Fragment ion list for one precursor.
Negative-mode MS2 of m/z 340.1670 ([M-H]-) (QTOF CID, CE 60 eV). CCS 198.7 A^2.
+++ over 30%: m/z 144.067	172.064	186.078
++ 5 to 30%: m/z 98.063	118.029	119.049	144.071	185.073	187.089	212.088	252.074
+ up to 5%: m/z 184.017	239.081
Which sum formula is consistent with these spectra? C19H23N3O3. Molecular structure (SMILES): COc1cccc(-c2nc(C(=O)N3CCOCC34CCC4)c(C)[nH]2)c1. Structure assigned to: 5-[2-(3-methoxyphenyl)-5-methyl-1H-imidazole-4-carbonyl]-8-oxa-5-azaspiro[3.5]nonane.
